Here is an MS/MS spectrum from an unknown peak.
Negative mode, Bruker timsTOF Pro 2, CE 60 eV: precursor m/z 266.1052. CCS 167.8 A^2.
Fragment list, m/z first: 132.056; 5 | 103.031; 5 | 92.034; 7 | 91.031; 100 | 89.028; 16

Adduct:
[M-H]-
State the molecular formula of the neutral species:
C14H13N5O
Suggested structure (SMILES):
Cc1ccnc(NC(=O)c2ccc3nnc(C)n3c2)c1
